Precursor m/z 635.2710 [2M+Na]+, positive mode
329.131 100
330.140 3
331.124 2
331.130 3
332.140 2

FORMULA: C16H22N2O2S
INSTRUMENT: Bruker timsTOF Pro 2
COLLISION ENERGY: 20 eV
CCS: 248.3
